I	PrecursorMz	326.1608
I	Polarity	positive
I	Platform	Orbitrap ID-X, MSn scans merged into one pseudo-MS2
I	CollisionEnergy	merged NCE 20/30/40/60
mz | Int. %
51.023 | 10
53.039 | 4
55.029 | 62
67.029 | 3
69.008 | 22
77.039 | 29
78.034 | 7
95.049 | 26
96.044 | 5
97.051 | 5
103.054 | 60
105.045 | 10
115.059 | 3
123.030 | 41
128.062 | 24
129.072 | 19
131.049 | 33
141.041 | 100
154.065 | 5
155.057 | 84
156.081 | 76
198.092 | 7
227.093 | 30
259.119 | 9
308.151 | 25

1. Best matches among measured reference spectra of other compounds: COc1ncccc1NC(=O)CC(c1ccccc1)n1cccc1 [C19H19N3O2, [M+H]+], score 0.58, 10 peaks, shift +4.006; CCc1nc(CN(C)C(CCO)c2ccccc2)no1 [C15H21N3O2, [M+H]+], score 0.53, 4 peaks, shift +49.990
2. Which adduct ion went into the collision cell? [M+H]+
3. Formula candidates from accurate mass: C13H24FNO7 (-0.5 ppm), C17H19N5O2 (-1.1 ppm), C11H25Cl2N7 (-4.1 ppm); 15 CHNOPSFCl formulas within 5 ppm
4. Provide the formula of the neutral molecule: C17H19N5O2
5. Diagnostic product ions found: 77.039 = phenyl
6. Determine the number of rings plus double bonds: 11
7. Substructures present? amide, methoxy, benzene ring
8. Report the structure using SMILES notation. COCc1nc(NC(=O)CC(c2ccccc2)n2cccc2)n[nH]1
